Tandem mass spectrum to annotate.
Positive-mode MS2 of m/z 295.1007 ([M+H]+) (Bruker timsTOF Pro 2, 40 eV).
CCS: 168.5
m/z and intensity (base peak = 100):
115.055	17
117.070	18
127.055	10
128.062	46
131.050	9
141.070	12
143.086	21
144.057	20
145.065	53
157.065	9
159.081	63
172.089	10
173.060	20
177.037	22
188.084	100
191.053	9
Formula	C15H18O4S
Smiles	CCc1ccc2c(CSCC(O)CO)cc(=O)oc2c1
Name	4-{[(2,3-dihydroxypropyl)sulfanyl]methyl}-7-ethyl-2H-chromen-2-one
